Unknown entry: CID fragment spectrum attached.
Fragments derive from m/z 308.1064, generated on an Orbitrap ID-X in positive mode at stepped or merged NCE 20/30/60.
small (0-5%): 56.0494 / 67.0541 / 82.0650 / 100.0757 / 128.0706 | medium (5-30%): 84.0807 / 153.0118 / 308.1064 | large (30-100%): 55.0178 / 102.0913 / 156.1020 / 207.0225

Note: [M+H]+ assumed; M = 308.1064 - 1.0073 = 307.0991 Da.
24 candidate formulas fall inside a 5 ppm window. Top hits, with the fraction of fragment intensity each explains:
C14H17N3O3S +0.2 ppm, 100%
C13H19ClFNO4 +1.5 ppm, 73%
C11H18FN3O4S -3.5 ppm, 81%
C8H18N7O2PS +3.6 ppm, 100%
C11H15F2N3O5 +3.7 ppm, 73%
Candidate C14H17N3O3S preferred (+0.2 ppm, RDBE 8); candidates such as C8H18N7O2PS achieve the same coverage only with more heteroatom kinds.
Diagnostic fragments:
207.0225 C9H7N2O2S+, loss of C5H11NO
156.1020 C8H14NO2+, loss of C6H4N2OS
153.0118 C6H5N2OS+, loss of C8H13NO2
102.0913 C5H12NO+, loss of C9H6N2O2S
55.0178 C3H3O+, loss of C11H15N3O2S
Cleaved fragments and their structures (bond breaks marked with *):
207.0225 *C(=O)CCn1cnc2sccc2c1=O
156.1020 *CCC(=O)N1CCC(CO)C1
153.0118 *n1cnc2sccc2c1=O
102.0913 *N1CCC(CO)C1
Pretty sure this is O=C(CCn1cnc2sccc2c1=O)N1CCC(CO)C1 - formula checks out as C14H17N3O3S.
